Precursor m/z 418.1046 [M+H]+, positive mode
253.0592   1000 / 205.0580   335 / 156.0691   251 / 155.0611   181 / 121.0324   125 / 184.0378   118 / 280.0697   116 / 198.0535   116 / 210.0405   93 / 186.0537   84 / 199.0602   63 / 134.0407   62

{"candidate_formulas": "C17H18F3N3O4S (+0.7 ppm), C14H22ClF6NO2S (+2.2 ppm), C17H21FNO8P (-3.7 ppm), C14H22F2NO9P (-6.5 ppm), C13H20ClF3N5O3P (+6.9 ppm); 219 CHNOPSFCl formulas within 10 ppm", "formula": "C17H18F3N3O4S", "fragments": "280.0697 C13H9F3N3O+, 253.0592 C12H8F3N2O+, 121.0324 C4H9O2S+", "smiles": "Cc1cc(=O)c(C(=O)NCCCS(C)(=O)=O)nn1-c1cccc(C(F)(F)F)c1", "instrument": "Bruker timsTOF Pro 2", "collision_energy": "60 eV", "ccs": "185.3"}
